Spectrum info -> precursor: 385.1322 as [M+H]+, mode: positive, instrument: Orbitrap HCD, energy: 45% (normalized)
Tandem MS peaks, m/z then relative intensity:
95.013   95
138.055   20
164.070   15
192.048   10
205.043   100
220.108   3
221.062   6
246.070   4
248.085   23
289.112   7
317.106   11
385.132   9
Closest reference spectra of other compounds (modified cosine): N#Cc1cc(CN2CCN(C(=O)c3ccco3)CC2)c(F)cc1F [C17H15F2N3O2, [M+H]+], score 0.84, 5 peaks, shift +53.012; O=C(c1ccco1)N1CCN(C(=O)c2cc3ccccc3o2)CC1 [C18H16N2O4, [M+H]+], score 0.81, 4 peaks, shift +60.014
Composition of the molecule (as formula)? C19H20N4O3S
Which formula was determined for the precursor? C19H21N4O3S+
For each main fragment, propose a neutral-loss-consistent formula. 248.085 C12H14N3OS+; 205.043 C10H9N2OS+; 95.013 C5H3O2+
Connectivity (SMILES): Cn1c(N2CCN(C(=O)c3ccco3)CC2)nc2sc3c(c2c1=O)CCC3
